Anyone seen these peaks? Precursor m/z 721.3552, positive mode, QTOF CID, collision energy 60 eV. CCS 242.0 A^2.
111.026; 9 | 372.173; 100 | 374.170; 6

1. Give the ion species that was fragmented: [2M+Na]+
2. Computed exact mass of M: 349.1824
3. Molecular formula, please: C18H27N3O2S
4. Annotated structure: Cc1ccc(CN2CCC(CN(C)C(=O)C3CCCC(=O)N3)C2)s1
